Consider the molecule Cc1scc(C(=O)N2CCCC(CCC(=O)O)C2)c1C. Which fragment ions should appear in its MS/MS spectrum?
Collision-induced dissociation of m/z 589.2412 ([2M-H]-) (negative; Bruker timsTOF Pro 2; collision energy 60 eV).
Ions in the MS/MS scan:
111.0268 ... 43 [C6H7S-]; 133.0538 ... 3; 206.0656 ... 2 [C11H12NOS-]; 250.1277 ... 19 [C14H20NOS-]; 294.1169 ... 100 [C15H20NO3S-]
